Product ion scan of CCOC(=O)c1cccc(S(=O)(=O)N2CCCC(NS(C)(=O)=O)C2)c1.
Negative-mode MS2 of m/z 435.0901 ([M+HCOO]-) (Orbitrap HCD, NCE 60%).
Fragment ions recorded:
ProductMz	norm. int.
228.033	20
213.022	38
121.029	79
93.996	100
78.985	29
78.973	12
63.962	17
